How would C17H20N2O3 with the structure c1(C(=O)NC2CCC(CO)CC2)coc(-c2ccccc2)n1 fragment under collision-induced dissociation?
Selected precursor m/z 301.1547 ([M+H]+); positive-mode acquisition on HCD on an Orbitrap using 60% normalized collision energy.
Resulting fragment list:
ions:
  55.054: 13  # C4H7+
  67.054: 37  # C5H7+
  89.038: 4
  93.070: 6  # C7H9+
  95.085: 25  # C7H11+
  116.049: 100  # C8H6N+
  162.055: 30  # C9H8NO2+
  190.050: 50  # C10H8NO3+
